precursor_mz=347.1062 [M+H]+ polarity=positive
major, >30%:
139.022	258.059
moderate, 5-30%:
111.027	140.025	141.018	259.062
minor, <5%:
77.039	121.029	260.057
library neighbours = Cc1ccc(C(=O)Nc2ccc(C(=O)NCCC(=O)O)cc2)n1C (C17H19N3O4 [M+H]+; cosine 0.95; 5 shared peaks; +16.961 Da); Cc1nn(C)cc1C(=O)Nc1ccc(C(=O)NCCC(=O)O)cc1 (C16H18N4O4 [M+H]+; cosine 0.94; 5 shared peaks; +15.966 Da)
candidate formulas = C17H18N2O4S (+0.6 ppm), C12H19ClN6O2S (+3.0 ppm), C14H17ClF2N4O2 (-5.5 ppm), C9H17ClF2N6O4 (+6.2 ppm), C15H17F3N2O2S (+7.6 ppm); 93 CHNOPSFCl formulas within 10 ppm
formula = C17H18N2O4S
precursor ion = C17H19N2O4S+
smiles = Cc1cc(C(=O)Nc2ccc(C(=O)NCCC(=O)O)cc2)c(C)s1
name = 3-{[4-(2,5-dimethylthiophene-3-amido)phenyl]formamido}propanoic acid
instrument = Bruker timsTOF Pro 2
collision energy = stepped 20/40/60 eV
ccs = 192.9
